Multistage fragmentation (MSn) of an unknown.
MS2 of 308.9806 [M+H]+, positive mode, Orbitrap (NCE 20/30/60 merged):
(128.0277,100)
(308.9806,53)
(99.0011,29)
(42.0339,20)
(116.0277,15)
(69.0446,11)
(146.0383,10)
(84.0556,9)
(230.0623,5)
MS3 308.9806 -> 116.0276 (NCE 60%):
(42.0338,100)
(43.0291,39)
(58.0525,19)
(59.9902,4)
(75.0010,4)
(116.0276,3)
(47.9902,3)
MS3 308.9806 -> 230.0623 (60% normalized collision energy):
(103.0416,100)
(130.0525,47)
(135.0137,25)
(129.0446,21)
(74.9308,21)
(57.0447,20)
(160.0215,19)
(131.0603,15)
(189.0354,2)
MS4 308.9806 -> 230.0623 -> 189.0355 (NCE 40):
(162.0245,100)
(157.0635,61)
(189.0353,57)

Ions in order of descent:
C11H10BrN4S+ -(C8H4BrN)-> C3H6N3S+
C11H10BrN4S+ -(Br)-> C11H10N4S+ -(C2H3N)-> C9H7N3S+
Formula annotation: C11H9BrN4S
Q: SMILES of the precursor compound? C1(c2ccc(Br)cc2)=Nn2c(C)nnc2SC1
